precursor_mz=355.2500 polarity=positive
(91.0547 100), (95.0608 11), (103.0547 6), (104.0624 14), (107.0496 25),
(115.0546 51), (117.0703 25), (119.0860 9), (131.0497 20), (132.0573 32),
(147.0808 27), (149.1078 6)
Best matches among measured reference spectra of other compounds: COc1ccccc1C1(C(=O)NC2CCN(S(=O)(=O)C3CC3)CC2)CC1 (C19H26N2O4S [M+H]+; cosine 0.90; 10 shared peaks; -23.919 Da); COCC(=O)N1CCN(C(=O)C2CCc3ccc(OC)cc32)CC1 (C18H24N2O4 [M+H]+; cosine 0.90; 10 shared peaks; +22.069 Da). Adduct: [M+H]+. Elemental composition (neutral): C21H30N4O. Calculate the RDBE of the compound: 9. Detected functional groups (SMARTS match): methoxy; secondary amine; tertiary amine; benzene ring; piperidine; pyrazole. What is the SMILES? COc1ccccc1C=CCNCC1CCCN(C)C1c1ccnn1C. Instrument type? Bruker timsTOF Pro 2. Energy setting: 60 eV. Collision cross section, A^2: 185.0.
